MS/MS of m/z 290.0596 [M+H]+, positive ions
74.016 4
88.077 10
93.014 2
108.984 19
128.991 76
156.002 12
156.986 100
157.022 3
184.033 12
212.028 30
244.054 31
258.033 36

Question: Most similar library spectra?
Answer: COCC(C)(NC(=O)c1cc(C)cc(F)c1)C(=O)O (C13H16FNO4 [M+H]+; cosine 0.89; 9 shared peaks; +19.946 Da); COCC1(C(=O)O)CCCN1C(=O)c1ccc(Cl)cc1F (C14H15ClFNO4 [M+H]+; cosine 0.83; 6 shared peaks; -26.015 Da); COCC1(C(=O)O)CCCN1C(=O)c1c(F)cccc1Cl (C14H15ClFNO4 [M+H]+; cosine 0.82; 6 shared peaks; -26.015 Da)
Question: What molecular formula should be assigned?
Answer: C12H13ClFNO4
Question: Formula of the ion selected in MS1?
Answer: C12H14ClFNO4+
Question: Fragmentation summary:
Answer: 258.033 C11H10ClFNO3+, 244.054 C11H12ClFNO2+, 212.028 C10H8ClFNO+, 184.033 C9H8ClFN+, 156.986 C7H3ClFO+, 156.002 C7H4ClFN+, 128.991 C6H3ClF+, 108.984 C6H2Cl+
Question: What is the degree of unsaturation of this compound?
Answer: 6
Question: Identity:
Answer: 2-[(4-chloro-3-fluorophenyl)formamido]-3-methoxy-2-methylpropanoic acid
Question: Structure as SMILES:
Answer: COCC(C)(NC(=O)c1ccc(Cl)c(F)c1)C(=O)O
Question: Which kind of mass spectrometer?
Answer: Bruker timsTOF Pro 2
Question: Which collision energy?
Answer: stepped 20/40/60 eV
Question: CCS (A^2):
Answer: 160.8
